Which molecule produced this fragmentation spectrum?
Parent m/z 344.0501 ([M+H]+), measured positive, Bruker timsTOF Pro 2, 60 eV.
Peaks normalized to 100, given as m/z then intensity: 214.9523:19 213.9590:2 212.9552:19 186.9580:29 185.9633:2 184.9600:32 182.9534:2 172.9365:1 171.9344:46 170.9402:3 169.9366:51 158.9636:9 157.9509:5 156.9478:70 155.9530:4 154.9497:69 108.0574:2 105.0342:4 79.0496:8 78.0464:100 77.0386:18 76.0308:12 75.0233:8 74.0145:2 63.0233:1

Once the [M+H]+ adduct is accounted for, M = 344.0501 - 1.0073 = 343.0428 Da.
The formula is C14H18BrNO4 (+2.6 ppm, RDBE 6).
Diagnostic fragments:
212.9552 C8H6BrO2+, loss of C6H13NO2
184.9600 C7H6BrO+, loss of C7H13NO3
169.9366 C6H3BrO+, loss of C8H16NO3
154.9497 C6H4Br+, loss of C8H15NO4
78.0464 C6H6+, loss of C8H13BrNO4
77.0386 C6H5+, loss of C8H14BrNO4; phenyl
76.0308 C6H4+, loss of C8H15BrNO4
Fragments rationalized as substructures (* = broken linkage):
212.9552 *C(=O)c1ccc(Br)c(OC)c1
184.9600 *c1ccc(Br)c(OC)c1
169.9366 *Oc1cc(*)ccc1Br
154.9497 *c1ccc(Br)c(*)c1
Compound: COc1cc(C(=O)N(CCC(=O)O)C(C)C)ccc1Br; Formula: C14H18BrNO4
